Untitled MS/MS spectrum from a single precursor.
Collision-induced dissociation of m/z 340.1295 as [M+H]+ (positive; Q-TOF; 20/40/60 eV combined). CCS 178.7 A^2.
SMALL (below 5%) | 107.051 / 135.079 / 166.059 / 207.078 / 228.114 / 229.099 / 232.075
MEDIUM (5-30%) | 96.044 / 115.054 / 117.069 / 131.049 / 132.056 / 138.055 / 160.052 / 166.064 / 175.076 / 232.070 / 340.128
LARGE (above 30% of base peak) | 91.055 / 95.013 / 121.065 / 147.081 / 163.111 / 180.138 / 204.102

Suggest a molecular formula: C18H17N3O4
Propose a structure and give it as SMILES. COc1ccc(C2CC2C(=O)NCc2noc(-c3ccco3)n2)cc1
